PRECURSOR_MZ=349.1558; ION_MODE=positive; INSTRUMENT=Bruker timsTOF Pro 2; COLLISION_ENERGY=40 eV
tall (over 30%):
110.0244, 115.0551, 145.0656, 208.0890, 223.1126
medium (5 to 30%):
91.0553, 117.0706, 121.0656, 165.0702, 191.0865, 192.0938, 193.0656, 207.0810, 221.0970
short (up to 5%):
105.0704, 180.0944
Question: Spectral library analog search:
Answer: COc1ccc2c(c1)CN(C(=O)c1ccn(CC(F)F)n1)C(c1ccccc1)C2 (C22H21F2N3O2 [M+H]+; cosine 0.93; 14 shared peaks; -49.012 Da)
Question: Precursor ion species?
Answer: [M+H]+
Question: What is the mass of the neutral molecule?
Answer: 348.1474
Question: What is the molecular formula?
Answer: C21H20N2O3
Question: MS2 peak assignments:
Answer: 223.1126 C16H15O+, 208.0890 C15H12O+, 145.0656 C10H9O+, 115.0551 C9H7+, 110.0244 C5H4NO2+
Question: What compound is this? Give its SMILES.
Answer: COc1ccc2c(c1)CN(C(=O)c1ncoc1C)C(c1ccccc1)C2
